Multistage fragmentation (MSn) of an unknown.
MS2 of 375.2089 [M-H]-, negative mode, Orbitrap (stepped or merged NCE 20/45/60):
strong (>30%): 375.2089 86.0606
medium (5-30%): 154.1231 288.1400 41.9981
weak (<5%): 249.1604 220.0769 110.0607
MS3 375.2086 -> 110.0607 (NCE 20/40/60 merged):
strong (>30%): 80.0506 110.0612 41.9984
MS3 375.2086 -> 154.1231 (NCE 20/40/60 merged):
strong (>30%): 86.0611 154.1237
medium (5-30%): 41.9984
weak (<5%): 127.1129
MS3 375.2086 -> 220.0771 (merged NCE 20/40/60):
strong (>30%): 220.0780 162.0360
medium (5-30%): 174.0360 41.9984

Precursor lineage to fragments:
C21H28FN2O3- -(C15H20FNO2)-> C6H8NO-
C21H28FN2O3- -(C12H12FNO2)-> C9H16NO-
Which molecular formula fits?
C21H29FN2O3
Predicted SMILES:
CC(C)C(=O)N1CCC(C(=O)NC2(c3ccc(F)cc3)CCOCC2)CC1
